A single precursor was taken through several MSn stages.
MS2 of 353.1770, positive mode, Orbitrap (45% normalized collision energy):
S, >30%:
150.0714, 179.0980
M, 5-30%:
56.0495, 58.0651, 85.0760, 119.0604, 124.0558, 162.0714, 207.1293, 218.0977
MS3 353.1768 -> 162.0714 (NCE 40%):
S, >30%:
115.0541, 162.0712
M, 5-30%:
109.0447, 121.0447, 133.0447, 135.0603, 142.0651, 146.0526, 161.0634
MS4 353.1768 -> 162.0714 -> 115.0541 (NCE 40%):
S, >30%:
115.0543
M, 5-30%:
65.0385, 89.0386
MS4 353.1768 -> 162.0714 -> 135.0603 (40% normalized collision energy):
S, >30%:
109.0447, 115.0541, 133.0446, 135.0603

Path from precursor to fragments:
C20H22FN4O+ -(C10H13N3O)-> C10H9FN+ -(CH2FN)-> C9H7+
C20H22FN4O+ -(C10H13N3O)-> C10H9FN+ -(CHN)-> C9H8F+
- Identify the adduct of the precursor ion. [M+H]+
- Chemical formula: C20H21FN4O
- Canonical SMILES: N1CCN(C(=O)C(C)n2cnc3ccccc32)CC1c1cccc(F)c1
